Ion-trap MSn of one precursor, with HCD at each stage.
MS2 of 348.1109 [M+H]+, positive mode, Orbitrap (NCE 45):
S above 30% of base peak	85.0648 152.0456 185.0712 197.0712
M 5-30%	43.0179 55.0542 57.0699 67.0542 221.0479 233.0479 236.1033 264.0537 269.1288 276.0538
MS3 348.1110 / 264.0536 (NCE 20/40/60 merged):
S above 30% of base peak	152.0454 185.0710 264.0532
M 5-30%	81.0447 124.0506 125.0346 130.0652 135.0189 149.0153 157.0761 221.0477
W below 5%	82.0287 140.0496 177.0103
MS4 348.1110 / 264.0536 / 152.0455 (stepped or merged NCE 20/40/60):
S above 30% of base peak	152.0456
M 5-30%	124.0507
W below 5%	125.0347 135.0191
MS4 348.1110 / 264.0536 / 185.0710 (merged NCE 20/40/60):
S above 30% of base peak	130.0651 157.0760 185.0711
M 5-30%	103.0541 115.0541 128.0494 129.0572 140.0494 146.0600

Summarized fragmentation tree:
C17H19ClN3O3+, minus C5H8O gives C12H11ClN3O2+, minus C6H5Cl gives C6H6N3O2+
C17H19ClN3O3+, minus C5H8O gives C12H11ClN3O2+, minus CH2ClNO gives C11H9N2O+
Assigned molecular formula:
C17H18ClN3O3
In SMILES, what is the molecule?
O=C1NC2=C(C(=O)N(CC3CCCO3)C2)C(c2ccccc2Cl)N1
